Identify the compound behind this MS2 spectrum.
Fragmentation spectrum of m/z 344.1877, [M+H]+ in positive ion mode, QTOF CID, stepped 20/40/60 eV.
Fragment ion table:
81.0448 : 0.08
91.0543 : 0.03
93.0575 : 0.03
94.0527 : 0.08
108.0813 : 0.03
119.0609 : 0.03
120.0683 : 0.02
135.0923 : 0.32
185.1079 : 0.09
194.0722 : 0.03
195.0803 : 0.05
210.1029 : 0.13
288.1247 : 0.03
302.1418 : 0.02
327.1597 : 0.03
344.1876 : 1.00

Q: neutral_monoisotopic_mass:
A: 343.1797
Q: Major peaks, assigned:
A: 210.1029 C13H12N3+, 185.1079 C12H13N2+, 135.0923 C8H11N2+, 94.0527 C5H6N2+, 81.0448 C4H5N2+
Q: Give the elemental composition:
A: C21H21N5
Q: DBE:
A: 14
Q: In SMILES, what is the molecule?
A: Cc1cc(C)c2ncc(C#N)c(N3CCc4c(ncn4C4CC4)C3)c2c1
